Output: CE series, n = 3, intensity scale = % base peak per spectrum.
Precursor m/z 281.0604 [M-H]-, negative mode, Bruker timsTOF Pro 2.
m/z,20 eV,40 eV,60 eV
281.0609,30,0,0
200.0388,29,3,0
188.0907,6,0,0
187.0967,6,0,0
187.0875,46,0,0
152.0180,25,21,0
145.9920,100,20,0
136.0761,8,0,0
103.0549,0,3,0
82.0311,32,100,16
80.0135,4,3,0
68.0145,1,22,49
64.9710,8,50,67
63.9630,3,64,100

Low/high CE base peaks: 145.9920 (C4H4NO3S-) / 63.9630 (O2S-).
Q: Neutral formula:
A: C12H14N2O4S
Q: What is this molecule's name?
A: N-(2-hydroxy-1-phenylethyl)-1-(1,2-oxazol-3-yl)methanesulfonamide
Q: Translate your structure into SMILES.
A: O=S(=O)(Cc1ccon1)NC(CO)c1ccccc1
